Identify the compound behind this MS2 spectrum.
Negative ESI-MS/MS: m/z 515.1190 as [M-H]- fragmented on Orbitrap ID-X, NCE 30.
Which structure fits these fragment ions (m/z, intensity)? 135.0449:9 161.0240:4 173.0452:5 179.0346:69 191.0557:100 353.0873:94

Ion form [M-H]-; neutral M computed as 515.1190 + 1.0073 = 516.1263.
Formula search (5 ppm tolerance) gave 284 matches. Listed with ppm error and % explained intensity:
C21H28F4O6S2 -0.1 ppm, 100%
C15H22F2N6O12 -0.2 ppm, 100%
C25H24O12 -1.0 ppm, 100%
Rather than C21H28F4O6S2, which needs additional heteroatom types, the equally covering C25H24O12 is selected (-1.0 ppm, RDBE 14).
Here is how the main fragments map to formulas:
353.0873 C16H17O9-, loss of a caffeoyl unit (C9H6O3)
191.0557 C7H11O6-, loss of C18H12O6; quinate
179.0346 C9H7O4-, loss of C16H16O8; caffeate
173.0452 C7H9O5-, loss of C18H14O7
161.0240 C9H5O3-, loss of C16H18O9
135.0449 C8H7O2-, loss of C17H16O10
Q: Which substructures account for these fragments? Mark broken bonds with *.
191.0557 *OC1CC(O)(C(=O)O)CC(O*)C1O
The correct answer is Dicaffeoylquinic acid, C25H24O12, SMILES O=C(C=Cc1ccc(O)c(O)c1)OC1CC(O)(C(=O)O)CC(OC(=O)C=Cc2ccc(O)c(O)c2)C1O.
Can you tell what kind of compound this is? Alcohols and polyols
Primary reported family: Asteraceae
